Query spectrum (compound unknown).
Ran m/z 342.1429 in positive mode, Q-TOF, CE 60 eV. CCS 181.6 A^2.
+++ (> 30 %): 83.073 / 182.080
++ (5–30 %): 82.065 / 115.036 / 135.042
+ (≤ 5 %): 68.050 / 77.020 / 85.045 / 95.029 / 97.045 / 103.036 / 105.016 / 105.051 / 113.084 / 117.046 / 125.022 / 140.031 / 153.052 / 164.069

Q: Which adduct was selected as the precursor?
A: [M+H]+
Q: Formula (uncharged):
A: C16H18F3N3O2
Q: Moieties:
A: amide, alcohol, tertiary amine, nitrile, benzene ring, pyrrolidine, trifluoromethyl
Q: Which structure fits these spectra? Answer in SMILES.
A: N#Cc1ccc(NC(=O)CCN2CCCC2C(O)C(F)(F)F)cc1
